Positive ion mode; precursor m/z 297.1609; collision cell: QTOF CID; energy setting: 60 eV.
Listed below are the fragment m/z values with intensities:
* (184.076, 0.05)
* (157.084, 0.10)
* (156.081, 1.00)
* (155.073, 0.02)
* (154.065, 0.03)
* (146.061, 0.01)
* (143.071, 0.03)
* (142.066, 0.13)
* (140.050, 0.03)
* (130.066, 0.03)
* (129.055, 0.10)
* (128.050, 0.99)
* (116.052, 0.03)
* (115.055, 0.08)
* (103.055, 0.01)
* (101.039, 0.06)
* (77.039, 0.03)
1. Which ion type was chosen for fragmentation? [M+H]+
2. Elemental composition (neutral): C18H20N2O2
3. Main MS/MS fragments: 184.076 C12H10NO+, 156.081 C11H10N+, 142.066 C10H8N+, 128.050 C9H6N+, 116.052 C8H6N+
4. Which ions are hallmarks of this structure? 77.039 = phenyl
5. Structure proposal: O=C(CCc1ccc2ccccc2n1)N1CC(O)C2(CC2)C1
